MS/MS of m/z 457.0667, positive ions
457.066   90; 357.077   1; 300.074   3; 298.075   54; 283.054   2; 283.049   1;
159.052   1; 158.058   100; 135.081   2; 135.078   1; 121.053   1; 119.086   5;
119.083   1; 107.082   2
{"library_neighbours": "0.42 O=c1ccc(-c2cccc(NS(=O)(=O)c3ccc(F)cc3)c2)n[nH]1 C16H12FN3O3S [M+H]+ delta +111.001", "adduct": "[M+Na]+", "candidate_formulas": "C20H19FN2O4S2 (+1.0 ppm), C25H13F3O4 (+2.0 ppm), C20H20ClN2O5P (-5.4 ppm); 332 CHNOPSFCl formulas within 10 ppm", "formula": "C20H19FN2O4S2", "fragments": "158.058 C8H9NNaO+", "smiles": "COc1ccccc1N(CC(=O)NCc1cccs1)S(=O)(=O)c1ccc(F)cc1", "instrument": "Bruker timsTOF Pro 2", "collision_energy": "20/40/60 eV combined", "ccs": "200.3"}
